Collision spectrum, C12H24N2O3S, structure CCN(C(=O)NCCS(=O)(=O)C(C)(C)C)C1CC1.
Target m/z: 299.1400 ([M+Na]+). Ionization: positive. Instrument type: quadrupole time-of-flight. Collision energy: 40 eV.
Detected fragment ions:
INTENSE (over 30%): m/z 157.988
MODERATE (5 to 30%): m/z 86.096, 155.116
FAINT (up to 5%): m/z 84.042, 194.071, 243.080
Ion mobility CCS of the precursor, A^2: 169.8
